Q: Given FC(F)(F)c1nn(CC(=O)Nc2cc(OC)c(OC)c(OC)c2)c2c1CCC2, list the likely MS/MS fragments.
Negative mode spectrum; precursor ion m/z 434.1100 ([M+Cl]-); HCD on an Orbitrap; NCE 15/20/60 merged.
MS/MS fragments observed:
over 30% at m/z 179.0215 368.0853 [C16H13F3N3O4-] 398.1332 [C18H19F3N3O4-].
5 to 30% at m/z 61.9877 163.9979 175.0478 194.0448.
